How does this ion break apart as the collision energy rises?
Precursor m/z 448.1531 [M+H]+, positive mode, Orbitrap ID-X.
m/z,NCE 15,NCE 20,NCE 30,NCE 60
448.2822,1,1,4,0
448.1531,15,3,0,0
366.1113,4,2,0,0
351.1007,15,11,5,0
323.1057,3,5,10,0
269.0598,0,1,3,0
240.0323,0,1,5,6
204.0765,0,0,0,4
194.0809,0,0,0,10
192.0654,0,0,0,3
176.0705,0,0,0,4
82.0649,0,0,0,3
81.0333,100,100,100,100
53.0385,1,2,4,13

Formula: C21H25N3O6S
Name: 1-[(2-ETHYL-3-OXO-3,4-DIHYDRO-2H-1,4-BENZOXAZIN-6-YL)SULFONYL]-N-[(FURAN-2-YL)METHYL]PIPERIDINE-4-CARBOXAMIDE
Smiles: CCC1Oc2ccc(S(=O)(=O)N3CCC(C(=O)NCc4ccco4)CC3)cc2NC1=O
